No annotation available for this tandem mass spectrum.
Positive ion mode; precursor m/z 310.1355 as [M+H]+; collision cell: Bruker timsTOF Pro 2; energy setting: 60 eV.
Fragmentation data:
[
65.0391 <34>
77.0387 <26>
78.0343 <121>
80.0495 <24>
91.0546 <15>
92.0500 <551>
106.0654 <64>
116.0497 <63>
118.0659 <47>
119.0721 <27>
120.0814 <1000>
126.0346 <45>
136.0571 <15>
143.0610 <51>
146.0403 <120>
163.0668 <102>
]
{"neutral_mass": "309.1277", "diagnostic_ions": "77.0387 = phenyl", "formula": "C18H16FN3O", "groups": "amide; benzene ring; pyridine; aryl fluoride", "smiles": "O=C(CCCc1ccccn1)Nc1cnc2c(F)cccc2c1"}
